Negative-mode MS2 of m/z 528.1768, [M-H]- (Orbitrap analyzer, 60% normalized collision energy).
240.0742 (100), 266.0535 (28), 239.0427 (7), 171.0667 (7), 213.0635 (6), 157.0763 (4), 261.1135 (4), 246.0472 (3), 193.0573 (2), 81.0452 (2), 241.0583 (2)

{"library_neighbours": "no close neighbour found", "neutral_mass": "529.1838", "candidate_formulas": "C28H22F3N7O (+0.5 ppm), C16H32ClN9O7S (+1.3 ppm), C18H33Cl2N7O7 (+4.2 ppm), C27H32NO8P (-4.7 ppm); 208 CHNOPSFCl formulas within 5 ppm", "formula": "C28H22F3N7O", "name": "Nilotinib", "smiles": "Cc1cn(-c2cc(NC(=O)c3ccc(C)c(Nc4nccc(-c5cccnc5)n4)c3)cc(C(F)(F)F)c2)cn1"}
